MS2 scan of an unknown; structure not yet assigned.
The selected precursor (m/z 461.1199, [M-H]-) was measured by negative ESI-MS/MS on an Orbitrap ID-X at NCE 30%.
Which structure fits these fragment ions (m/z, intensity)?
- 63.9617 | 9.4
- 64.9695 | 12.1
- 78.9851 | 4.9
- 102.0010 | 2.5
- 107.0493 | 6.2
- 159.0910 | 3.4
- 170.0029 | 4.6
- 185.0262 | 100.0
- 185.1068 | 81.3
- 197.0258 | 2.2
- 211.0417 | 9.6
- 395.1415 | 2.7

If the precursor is [M-H]-, then M = 461.1199 + 1.0073 = 462.1272 Da.
The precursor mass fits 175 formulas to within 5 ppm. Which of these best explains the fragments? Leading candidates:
C19H24F2N2O7S -0.1 ppm, 99%
C16H27N6O4PS2 -0.2 ppm, 99%
C23H19FN6O2S -0.5 ppm, 99%
C17H27ClN6O3S2 -0.6 ppm, 100%
C22H26N2O5S2 -2.5 ppm, 100%
Coverage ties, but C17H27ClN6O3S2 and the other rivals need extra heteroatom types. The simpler C22H26N2O5S2 is right (-2.5 ppm; RDBE 11).
Interpreting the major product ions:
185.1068 C12H13N2-, loss of C10H12O5S2
185.0262 C8H9O3S-, loss of C14H16N2O2S
170.0029 C7H6O3S-, loss of C15H19N2O2S
107.0493 C7H7O-, loss of C15H18N2O4S2
78.9851 CH3O2S-, loss of C21H22N2O3S
64.9695 HO2S-, loss of C22H24N2O3S
63.9617 O2S-, loss of C22H25N2O3S
The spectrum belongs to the C22H26N2O5S2 compound COc1ccc(S(=O)(=O)C2CS(=O)(=O)CC2NCCc2c[nH]c3ccccc23)cc1C.
